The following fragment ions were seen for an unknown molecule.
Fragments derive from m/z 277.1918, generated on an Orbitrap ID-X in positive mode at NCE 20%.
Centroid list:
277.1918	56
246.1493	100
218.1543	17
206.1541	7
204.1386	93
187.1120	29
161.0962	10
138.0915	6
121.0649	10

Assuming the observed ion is [M+H]+, M is 277.1918 - 1.0073 = 276.1845 Da.
We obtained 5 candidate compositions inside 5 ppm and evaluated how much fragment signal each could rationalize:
C9H24N8S +0.2 ppm, 0%
C13H25FN2O3 -1.4 ppm, 0%
C16H24N2O2 +2.7 ppm, 100%
C14H29O3P -3.3 ppm, 0%
C15H29ClO2 -3.9 ppm, 0%
The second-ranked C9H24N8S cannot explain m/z 204.1386, whereas C16H24N2O2 assigns it as C13H18NO+.
On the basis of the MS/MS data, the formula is C16H24N2O2 (+2.7 ppm; 6 rings and double bonds).
My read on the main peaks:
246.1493 C15H20NO2+, loss of methylamine (CH5N)
218.1543 C14H20NO+, loss of C2H5NO
206.1541 C13H20NO+, loss of C3H5NO
204.1386 C13H18NO+, loss of C3H7NO
187.1120 C13H15O+, loss of C3H10N2O
161.0962 C11H13O+, loss of C5H12N2O
138.0915 C8H12NO+, loss of C8H13NO
121.0649 C8H9O+, loss of C8H16N2O
The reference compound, COc1ccc(C2C(CNC(C)=O)CCCN2C)cc1, has the formula C16H24N2O2.
